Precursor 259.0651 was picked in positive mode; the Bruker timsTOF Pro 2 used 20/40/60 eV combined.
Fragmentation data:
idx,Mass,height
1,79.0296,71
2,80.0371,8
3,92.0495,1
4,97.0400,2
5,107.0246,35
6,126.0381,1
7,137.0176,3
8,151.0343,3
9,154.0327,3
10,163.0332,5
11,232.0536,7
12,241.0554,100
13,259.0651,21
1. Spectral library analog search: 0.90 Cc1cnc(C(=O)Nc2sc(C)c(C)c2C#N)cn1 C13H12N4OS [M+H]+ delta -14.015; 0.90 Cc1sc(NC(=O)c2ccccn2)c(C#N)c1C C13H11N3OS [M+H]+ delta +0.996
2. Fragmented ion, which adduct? [M+H]+
3. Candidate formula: C12H10N4OS
4. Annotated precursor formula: C12H11N4OS+
5. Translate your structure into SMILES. Cc1sc(NC(=O)c2cnccn2)c(C#N)c1C
6. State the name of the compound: N-(3-cyano-4,5-dimethylthiophen-2-yl)pyrazine-2-carboxamide
